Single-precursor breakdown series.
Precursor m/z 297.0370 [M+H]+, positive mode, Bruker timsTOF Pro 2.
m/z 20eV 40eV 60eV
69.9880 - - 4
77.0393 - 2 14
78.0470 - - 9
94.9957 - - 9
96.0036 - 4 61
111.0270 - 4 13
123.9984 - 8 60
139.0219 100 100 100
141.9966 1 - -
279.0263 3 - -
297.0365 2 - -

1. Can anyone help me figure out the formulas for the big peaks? 139.0219 C7H7OS+; 123.9984 C6H4OS+; 111.0270 C6H7S+; 96.0036 C5H4S+
2. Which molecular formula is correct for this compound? C12H12N2O3S2
3. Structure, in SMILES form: CCc1ccc(C(=O)NCc2nc(C(=O)O)cs2)s1
